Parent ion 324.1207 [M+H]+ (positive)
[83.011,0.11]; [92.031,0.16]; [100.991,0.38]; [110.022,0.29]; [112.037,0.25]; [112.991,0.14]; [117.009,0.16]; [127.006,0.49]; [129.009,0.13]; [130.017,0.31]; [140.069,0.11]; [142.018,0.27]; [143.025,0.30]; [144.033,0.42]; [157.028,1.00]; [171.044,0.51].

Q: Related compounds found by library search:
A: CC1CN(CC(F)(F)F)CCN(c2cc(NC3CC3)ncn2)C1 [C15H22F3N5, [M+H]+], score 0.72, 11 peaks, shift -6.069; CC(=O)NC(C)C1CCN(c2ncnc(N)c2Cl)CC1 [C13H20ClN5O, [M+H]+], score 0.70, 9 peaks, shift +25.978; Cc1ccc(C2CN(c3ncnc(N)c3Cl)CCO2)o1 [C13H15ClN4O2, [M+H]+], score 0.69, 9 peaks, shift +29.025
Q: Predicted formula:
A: C12H17ClF3N5
Q: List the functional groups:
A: tertiary amine, pyrimidine, trifluoromethyl, aryl chloride
Q: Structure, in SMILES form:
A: CC1CN(CC(F)(F)F)CCN(c2ncnc(N)c2Cl)C1
Q: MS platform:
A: Bruker timsTOF Pro 2
Q: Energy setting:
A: 60 eV
Q: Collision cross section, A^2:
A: 162.6
